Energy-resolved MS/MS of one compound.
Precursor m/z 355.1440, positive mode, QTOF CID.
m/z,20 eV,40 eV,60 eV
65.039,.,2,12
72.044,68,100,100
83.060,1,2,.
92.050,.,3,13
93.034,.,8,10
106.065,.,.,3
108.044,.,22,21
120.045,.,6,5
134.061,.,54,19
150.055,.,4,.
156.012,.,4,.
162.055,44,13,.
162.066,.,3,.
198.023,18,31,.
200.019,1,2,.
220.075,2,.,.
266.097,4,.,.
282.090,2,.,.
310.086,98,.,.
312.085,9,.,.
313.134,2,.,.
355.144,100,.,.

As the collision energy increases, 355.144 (C15H23N4O4S+) gives way to 72.044 (C3H6NO+) as the dominant ion.
Adduct	[M+H]+
Fragments	310.086 C13H16N3O4S+; 198.023 C8H8NO3S+; 134.061 C8H8NO+; 108.044 C6H6NO+; 92.050 C6H6N+; 72.044 C3H6NO+
Formula	C15H22N4O4S
Smiles	CC(=O)Nc1ccc(S(=O)(=O)N2CCN(C(=O)N(C)C)CC2)cc1
